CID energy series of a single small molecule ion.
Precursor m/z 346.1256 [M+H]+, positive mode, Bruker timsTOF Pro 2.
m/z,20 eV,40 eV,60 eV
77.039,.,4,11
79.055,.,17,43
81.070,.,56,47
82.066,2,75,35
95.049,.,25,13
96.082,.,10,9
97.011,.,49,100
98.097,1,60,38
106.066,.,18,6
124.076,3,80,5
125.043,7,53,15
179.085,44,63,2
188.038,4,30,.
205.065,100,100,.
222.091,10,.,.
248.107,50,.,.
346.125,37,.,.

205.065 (C7H13N2O3S+) is most intense at low collision energy but is overtaken by 97.011 (C5H5S+) at high collision energy.
Question: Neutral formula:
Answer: C14H23N3O3S2
Question: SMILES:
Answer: CC(Cc1cccs1)NC(=O)N1CCC(CS(N)(=O)=O)CC1
